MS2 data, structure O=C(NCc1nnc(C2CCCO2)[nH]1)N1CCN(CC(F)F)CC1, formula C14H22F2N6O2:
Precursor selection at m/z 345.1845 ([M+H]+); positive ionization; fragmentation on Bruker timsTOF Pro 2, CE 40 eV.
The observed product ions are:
88.056	3
96.045	8
106.066	2
108.062	25
120.062	3
122.072	3
134.072	29
148.081	3
149.089	7
151.105	100
152.083	26
165.078	3
177.083	32
195.089	30
Collision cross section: 185.8
